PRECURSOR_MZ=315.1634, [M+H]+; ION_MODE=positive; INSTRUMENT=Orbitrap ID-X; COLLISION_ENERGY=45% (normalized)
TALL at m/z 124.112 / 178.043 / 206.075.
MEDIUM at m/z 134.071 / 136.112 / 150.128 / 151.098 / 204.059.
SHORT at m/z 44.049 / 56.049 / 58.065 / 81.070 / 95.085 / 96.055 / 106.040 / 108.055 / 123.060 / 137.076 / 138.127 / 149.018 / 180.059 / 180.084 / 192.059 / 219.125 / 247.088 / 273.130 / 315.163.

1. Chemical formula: C17H22N4S
2. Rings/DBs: 9
3. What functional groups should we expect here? tertiary amine; aniline nitrogen; pyrrolidine; thiophene; pyrimidine
4. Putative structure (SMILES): C1C(N2CC3CCCC3C2)CN1c1ncnc2c(C)csc12
